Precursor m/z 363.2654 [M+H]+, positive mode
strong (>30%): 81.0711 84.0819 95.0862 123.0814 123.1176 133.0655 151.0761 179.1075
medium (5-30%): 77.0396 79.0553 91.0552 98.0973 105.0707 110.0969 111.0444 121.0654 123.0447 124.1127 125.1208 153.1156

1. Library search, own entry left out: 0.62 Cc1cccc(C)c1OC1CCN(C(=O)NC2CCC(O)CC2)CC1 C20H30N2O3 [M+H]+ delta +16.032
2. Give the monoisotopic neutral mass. 362.2569
3. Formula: C21H34N2O3
4. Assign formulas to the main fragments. 179.1075 C11H15O2+, 151.0761 C9H11O2+, 133.0655 C9H9O+, 123.1176 C9H15+, 123.0814 C8H11O+, 95.0862 C7H11+, 84.0819 C5H10N+, 81.0711 C6H9+
5. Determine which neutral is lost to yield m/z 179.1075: C10H20N2O
6. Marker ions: 84.0819 = tetrahydropyridinium (piperidine type)
7. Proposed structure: CCOc1ccc(OC(C)(C)C(=O)NC2CC(C)(C)NC(C)(C)C2)cc1
8. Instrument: Bruker timsTOF Pro 2
9. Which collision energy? 60 eV
10. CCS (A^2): 198.0
